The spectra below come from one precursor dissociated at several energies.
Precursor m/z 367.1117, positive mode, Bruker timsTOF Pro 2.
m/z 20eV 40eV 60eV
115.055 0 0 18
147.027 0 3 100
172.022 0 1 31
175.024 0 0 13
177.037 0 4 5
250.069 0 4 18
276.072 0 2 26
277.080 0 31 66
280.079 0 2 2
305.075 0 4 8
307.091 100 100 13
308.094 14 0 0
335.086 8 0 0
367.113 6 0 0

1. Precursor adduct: [M+H]+
2. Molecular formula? C20H18N2O3S
3. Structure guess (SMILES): n1c(-c2ccc3c(c2)COC3)csc1NC(=O)C(OC)c1ccccc1
4. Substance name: N-[4-(1,3-dihydro-2-benzofuran-5-yl)-1,3-thiazol-2-yl]-2-methoxy-2-phenylacetamide
